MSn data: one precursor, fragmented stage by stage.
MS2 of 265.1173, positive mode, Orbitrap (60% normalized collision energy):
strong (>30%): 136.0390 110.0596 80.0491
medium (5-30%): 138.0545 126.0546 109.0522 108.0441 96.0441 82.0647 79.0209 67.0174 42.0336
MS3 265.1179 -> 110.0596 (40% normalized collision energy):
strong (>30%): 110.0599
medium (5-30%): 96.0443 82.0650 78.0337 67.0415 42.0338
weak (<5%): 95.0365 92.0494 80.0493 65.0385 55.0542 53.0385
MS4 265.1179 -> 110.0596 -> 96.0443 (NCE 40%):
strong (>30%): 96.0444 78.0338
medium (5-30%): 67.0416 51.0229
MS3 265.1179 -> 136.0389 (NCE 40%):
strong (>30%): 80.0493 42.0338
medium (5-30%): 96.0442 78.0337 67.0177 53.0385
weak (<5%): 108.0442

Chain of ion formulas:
C13H17N2O4+ -(C7H9NO3)-> C6H8NO+ -(CH2)-> C5H6NO+
C13H17N2O4+ -(C6H11NO2)-> C7H6NO2+
Adduct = [M+H]+
Formula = C13H16N2O4
Smiles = Cn1ccc(C(=O)N2CCC(C(=O)O)CC2)cc1=O
